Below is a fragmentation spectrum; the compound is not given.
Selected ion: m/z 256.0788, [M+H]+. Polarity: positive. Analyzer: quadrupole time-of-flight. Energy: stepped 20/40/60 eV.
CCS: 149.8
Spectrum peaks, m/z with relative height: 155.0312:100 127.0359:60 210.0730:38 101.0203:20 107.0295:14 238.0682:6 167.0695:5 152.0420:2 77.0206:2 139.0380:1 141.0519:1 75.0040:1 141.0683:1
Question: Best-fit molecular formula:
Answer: C12H11F2NO3
Question: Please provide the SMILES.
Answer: Cc1cc(F)c(C(=O)NC2(C(=O)O)CC2)cc1F
